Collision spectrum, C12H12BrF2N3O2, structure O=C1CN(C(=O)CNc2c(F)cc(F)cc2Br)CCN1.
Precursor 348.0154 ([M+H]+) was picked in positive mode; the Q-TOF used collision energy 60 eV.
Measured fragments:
101.0718 10
113.0203 6
114.0295 4
120.0253 16
121.0317 16
140.0314 97
140.0728 3
141.0377 50
172.9398 4
219.9569 100
